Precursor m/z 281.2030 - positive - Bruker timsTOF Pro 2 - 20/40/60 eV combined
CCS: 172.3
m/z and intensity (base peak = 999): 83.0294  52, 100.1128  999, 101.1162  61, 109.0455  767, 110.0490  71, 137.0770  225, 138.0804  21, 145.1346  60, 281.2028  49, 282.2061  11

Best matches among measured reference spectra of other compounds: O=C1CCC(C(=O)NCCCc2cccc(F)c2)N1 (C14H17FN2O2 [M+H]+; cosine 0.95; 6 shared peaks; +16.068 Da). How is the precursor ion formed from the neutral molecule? [M+H]+. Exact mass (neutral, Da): 280.1951. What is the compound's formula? C16H25FN2O. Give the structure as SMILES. CCC(NC(=O)C(CC(C)C)NC)c1ccc(F)cc1.
